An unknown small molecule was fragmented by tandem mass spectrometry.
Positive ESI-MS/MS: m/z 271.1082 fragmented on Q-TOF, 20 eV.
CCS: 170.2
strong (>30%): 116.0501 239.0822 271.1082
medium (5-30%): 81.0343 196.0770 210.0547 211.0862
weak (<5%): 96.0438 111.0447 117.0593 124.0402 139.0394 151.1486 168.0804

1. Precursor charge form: [M+H]+
2. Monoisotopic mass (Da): 270.1004
3. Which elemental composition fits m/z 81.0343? C5H5O+
4. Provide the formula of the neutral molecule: C15H14N2O3
5. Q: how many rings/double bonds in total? 10
6. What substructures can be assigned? amide; methoxy; nitrile; benzene ring; furan
7. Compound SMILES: COCc1ccc(C(=O)NCc2ccc(C#N)cc2)o1
8. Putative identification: N-[(4-cyanophenyl)methyl]-5-(methoxymethyl)furan-2-carboxamide
